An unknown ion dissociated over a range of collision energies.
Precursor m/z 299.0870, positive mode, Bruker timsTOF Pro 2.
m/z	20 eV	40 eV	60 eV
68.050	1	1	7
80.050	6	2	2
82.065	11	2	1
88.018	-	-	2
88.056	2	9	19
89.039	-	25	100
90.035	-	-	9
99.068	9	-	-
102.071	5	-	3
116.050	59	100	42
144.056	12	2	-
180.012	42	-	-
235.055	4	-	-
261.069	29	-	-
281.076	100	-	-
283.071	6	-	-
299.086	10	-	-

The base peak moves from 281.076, C13H14FN2O2S+, at the lowest energy to 89.039, C7H5+, at the highest.
Adduct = [M+H]+
Formula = C13H15FN2O3S
Smiles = Cc1ccc(C#N)cc1S(=O)(=O)N1CC(F)CC1CO
